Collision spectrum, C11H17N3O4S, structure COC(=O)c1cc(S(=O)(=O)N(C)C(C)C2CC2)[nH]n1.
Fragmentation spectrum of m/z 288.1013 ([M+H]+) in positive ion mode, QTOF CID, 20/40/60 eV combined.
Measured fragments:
188.0132 [100]
220.0401 [15]
156.9710 [14]
256.0755 [11]
72.9746 [4]
69.0703 [4]
288.1010 [3]
206.0233 [3]
